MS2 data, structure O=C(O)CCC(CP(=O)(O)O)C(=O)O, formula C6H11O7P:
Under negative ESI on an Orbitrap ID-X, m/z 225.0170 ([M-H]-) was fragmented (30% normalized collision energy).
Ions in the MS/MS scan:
{"peak_list": [[62.964, 9, "O2P-"], [78.959, 7, "O3P-"], [134.985, 14, "C3H4O4P-"], [145.006, 8, "C5H6O3P-"], [146.985, 6, "C4H4O4P-"], [163.016, 25, "C5H8O4P-"], [188.995, 37, "C6H6O5P-"], [207.006, 100, "C6H8O6P-"], [225.016, 5, "C6H10O7P-"]]}
